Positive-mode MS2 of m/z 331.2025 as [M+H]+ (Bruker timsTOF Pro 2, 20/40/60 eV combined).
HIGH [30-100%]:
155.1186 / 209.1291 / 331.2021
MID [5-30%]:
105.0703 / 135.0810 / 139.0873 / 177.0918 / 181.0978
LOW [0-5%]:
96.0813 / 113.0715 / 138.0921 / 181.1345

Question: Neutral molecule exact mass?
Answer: 330.1943
Question: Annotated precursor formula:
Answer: C19H27N2O3+
Question: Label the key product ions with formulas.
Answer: 209.1291 C11H17N2O2+; 181.0978 C9H13N2O2+; 155.1186 C8H15N2O+
Question: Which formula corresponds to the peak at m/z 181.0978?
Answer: C9H13N2O2+
Question: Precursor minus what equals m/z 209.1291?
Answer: C8H10O
Question: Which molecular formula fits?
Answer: C19H26N2O3
Question: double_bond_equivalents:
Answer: 8
Question: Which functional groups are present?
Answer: amide, lactam, benzene ring, piperidine
Question: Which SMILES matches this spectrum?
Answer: Cc1ccc(OCCC(=O)N2CCC3(CC2)CNC(=O)C3)cc1C
